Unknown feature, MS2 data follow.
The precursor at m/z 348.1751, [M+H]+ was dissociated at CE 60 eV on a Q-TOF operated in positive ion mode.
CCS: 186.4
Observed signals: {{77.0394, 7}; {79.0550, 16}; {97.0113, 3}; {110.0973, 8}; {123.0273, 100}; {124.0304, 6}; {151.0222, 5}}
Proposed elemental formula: C18H25N3O2S
Please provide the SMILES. NC(=O)C1CCCN1C1CCN(C(=O)c2sccc2C2CC2)CC1
